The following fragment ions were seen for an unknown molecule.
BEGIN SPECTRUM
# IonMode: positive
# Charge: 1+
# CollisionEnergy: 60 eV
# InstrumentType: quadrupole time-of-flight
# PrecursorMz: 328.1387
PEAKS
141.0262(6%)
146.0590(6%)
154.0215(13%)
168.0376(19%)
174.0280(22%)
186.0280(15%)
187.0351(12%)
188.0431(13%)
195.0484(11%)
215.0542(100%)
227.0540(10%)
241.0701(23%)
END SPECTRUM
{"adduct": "[M+H]+", "neutral_mass": "327.1307", "precursor_ion": "C14H17F3N5O+", "fragments": "241.0701 C10H8F3N4+; 227.0540 C9H6F3N4+; 215.0542 C8H6F3N4+; 188.0431 C7H5F3N3+; 186.0280 C7H3F3N3+", "formula": "C14H16F3N5O", "groups": "amide, aniline nitrogen, piperidine, pyrazole, trifluoromethyl", "name": "N-methyl-1-[2-(trifluoromethyl)pyrazolo[1,5-a]pyrazin-4-yl]piperidine-4-carboxamide", "smiles": "C1CN(c2nccn3nc(C(F)(F)F)cc23)CCC1C(=O)NC"}
